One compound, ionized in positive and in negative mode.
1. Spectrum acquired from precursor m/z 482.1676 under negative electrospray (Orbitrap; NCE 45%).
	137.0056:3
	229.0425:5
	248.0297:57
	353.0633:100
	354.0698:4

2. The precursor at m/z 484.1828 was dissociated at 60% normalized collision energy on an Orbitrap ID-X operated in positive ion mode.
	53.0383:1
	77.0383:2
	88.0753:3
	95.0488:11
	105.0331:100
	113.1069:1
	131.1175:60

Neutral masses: 483.1749 from 482.1676 as [M-H]-; 483.1755 from 484.1828 as [M+H]+.
1. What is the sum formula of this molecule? C26H30ClN3O2S
2. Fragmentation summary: from the [M-H]- precursor, 248.0297 C13H11ClNS-
3. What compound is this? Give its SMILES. CCc1cc(C(c2ccc(Cl)cc2)N2CCN(CCO)CC2)c(NC(=O)c2ccccc2)s1
